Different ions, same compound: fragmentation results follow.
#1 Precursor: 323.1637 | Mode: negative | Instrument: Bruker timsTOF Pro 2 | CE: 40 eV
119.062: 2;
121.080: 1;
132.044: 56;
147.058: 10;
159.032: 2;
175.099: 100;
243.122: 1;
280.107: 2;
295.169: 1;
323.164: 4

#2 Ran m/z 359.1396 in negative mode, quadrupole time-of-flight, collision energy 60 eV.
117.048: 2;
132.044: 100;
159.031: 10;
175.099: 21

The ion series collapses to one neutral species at 324.1710 from 323.1637 as [M-H]-, 324.1702 from 359.1396 as [M+Cl]-.
1. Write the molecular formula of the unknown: C17H20N6O
2. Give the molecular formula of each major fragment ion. from the [M+Cl]- precursor, 175.099 C9H11N4-; 159.031 C7H3N4O-; 132.044 C8H6NO-
3. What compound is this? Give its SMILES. CC(C)n1ncc2cc(NC(=O)C3CCn4cncc4C3)cnc21
4. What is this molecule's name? N-[1-(propan-2-yl)-1H-pyrazolo[3,4-b]pyridin-5-yl]-5H,6H,7H,8H-imidazo[1,5-a]pyridine-7-carboxamide
